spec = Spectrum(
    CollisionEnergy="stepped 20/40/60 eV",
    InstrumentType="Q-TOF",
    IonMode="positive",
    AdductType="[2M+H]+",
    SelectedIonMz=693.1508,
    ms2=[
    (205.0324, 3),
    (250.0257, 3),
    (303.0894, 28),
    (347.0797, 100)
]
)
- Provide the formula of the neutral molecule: C17H15ClN2O4
- Can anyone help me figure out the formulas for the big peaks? 347.0797 C17H16ClN2O4+, 303.0894 C16H16ClN2O2+, 250.0257 C12H9ClNO3+
- Putative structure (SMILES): O=C(O)C1CCCN1C(=O)c1ccc(Oc2ccncc2)c(Cl)c1
